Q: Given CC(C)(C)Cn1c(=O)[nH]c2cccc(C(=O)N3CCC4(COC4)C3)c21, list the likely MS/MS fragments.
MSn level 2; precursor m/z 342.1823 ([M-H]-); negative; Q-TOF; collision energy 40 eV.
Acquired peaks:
- S, >30%: 312.1727 [C18H22N3O2-],342.1832 [C19H24N3O3-]
- M, 5-30%: 132.0327 [C7H4N2O-],146.0487 [C8H6N2O-],160.0278 [C8H4N2O2-],174.0433 [C9H6N2O2-],202.1117 [C12H14N2O-],230.1065 [C13H14N2O2-],241.0857,254.0942 [C14H12N3O2-],255.1019,256.1096 [C14H14N3O2-],270.0892 [C14H12N3O3-],284.1048 [C15H14N3O3-]
- W, <5%: 187.0883 [C11H11N2O-],226.0993 [C13H12N3O-]
Ion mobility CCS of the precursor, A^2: 185.0
